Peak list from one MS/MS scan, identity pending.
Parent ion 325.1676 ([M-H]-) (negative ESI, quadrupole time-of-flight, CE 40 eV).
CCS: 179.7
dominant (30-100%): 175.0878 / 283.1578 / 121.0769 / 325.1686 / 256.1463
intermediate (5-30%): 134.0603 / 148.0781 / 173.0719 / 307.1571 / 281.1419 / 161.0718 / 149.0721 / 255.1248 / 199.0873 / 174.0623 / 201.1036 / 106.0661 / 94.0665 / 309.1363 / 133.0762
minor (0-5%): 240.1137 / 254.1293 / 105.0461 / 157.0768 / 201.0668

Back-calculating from [M-H]-, 325.1676 + 1.0073 yields a neutral mass of 326.1749 Da.
A 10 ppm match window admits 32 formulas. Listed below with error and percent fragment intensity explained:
C15H23FN4O3 -1.7 ppm, 91%
C18H22N4O2 +1.8 ppm, 93%
C16H27N2O3P -3.2 ppm, 91%
C11H19FN10O +6.6 ppm, 93%
Coverage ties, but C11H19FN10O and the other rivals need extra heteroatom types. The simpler C18H22N4O2 is right (+1.8 ppm; RDBE 10).
Identify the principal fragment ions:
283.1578 C16H19N4O-, loss of ketene (C2H2O)
256.1463 C15H18N3O-, loss of C3H3NO
175.0878 C10H11N2O-, loss of C8H10N2O
173.0719 C10H9N2O-, loss of C8H12N2O
148.0781 C9H10NO-, loss of C9H11N3O
134.0603 C8H8NO-, loss of C10H13N3O
121.0769 C7H9N2-, loss of C11H12N2O2
Fragment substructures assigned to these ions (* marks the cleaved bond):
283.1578 *Nc1cc(C(=O)N2CCC(c3cnn(C)c3)C2)ccc1C
148.0781 *c1ccc(C)c(NC(C)=O)c1
Identified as N-{2-methyl-5-[3-(1-methyl-1H-pyrazol-4-yl)pyrrolidine-1-carbonyl]phenyl}acetamide (C18H22N4O2); SMILES: CC(=O)Nc1cc(C(=O)N2CCC(c3cnn(C)c3)C2)ccc1C
